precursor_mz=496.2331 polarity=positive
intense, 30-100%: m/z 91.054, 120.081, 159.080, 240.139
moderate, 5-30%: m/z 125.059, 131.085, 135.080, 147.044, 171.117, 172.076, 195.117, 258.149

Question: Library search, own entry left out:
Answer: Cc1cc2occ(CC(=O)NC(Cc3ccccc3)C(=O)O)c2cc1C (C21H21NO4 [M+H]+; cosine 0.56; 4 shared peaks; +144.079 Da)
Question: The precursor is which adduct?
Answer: [M+H]+
Question: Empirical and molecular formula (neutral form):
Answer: C28H33NO7
Question: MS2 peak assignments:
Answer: 171.117 C13H15+, 120.081 C8H10N+, 91.054 C7H7+
Question: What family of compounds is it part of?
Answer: Cytochalasans
Question: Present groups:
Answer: lactam; ketone; alcohol; benzene ring; epoxide
Question: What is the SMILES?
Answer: CC1CC=CC2C3OC3(C)C(C)C3C(Cc4ccccc4)NC(=O)C23OC(=O)OC=CC(C)(O)C1=O
Question: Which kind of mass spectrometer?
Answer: Orbitrap ID-X
Question: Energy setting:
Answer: NCE 30%
